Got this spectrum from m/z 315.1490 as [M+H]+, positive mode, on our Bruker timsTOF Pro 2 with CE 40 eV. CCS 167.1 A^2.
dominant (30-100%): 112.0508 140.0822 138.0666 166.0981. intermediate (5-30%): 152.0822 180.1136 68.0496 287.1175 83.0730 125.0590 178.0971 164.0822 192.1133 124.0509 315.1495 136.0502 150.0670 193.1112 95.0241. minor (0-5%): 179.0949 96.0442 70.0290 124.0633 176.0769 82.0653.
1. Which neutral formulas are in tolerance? C13H22N4O3S (+1.5 ppm), C11H24F2N4S2 (+2.2 ppm), C16H18F4N2 (+3.5 ppm), C15H23ClN2O3 (+6.4 ppm); 39 CHNOPSFCl formulas within 10 ppm
2. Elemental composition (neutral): C13H22N4O3S
3. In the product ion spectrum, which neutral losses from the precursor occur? C2H4 (ethylene) to 287.1175
4. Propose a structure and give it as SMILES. CCOc1ccnc(N2CCN(S(=O)(=O)CC)CC2C)n1
